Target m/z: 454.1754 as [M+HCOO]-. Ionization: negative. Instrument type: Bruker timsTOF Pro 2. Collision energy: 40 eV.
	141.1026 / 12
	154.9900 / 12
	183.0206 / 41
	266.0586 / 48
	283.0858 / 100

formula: C20H28ClN3O4
fragments: 283.0858 C13H16ClN2O3-, 266.0586 C13H13ClNO3-, 154.9900 C7H4ClO2-, 141.1026 C7H13N2O-
rdbe: 8
smiles: O=C(CCNC(=O)NC1CCCCC1)NCCc1cc(Cl)c2c(c1)OCCO2
name: N-[2-(8-chloro-2,3-dihydro-1,4-benzodioxin-6-yl)ethyl]-3-[(cyclohexylcarbamoyl)amino]propanamide
